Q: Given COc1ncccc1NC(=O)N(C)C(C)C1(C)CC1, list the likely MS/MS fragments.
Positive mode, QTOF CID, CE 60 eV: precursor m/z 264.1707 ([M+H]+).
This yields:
91.0293:26 92.0370:33 95.0609:8 108.0324:11 110.0477:13 119.0242:12 136.0275:100 151.0513:10
